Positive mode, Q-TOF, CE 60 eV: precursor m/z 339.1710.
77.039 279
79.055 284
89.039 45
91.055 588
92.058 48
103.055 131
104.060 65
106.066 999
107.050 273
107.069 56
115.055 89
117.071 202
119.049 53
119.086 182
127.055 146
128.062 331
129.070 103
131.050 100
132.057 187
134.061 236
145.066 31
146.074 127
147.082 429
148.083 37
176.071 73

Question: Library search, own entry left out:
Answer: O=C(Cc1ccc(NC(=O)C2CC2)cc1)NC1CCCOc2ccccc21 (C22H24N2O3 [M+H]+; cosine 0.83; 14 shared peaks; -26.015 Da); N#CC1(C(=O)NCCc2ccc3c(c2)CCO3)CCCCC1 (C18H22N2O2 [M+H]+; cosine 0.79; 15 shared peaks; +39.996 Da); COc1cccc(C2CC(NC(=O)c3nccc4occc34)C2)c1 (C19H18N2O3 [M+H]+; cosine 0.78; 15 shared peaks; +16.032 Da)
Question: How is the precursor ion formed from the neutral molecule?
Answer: [M+H]+
Question: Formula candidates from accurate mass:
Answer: C12H24ClFN6O2 (+1.2 ppm), C11H24FN6O3P (+1.7 ppm), C20H22N2O3 (+2.0 ppm); 46 CHNOPSFCl formulas within 10 ppm
Question: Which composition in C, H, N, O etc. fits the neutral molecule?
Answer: C20H22N2O3
Question: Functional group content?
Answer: amide; benzene ring
Question: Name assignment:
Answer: N-[2-(2,3-dihydro-1-benzofuran-5-yl)ethyl]-3-(acetamidomethyl)benzamide
Question: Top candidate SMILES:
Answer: CC(=O)NCc1cccc(C(=O)NCCc2ccc3c(c2)CCO3)c1
